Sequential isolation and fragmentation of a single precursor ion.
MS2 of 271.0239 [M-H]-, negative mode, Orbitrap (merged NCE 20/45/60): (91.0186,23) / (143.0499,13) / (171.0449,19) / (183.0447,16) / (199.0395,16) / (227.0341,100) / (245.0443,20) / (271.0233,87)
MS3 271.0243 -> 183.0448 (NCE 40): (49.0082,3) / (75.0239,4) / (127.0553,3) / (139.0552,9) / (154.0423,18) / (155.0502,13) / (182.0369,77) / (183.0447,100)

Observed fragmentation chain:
C14H7O6- -(C2O4)-> C12H7O2-
1. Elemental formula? C14H8O6
2. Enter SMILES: c1c(C(=O)O)cc(O)c2c(=O)c3cc(O)ccc3oc12
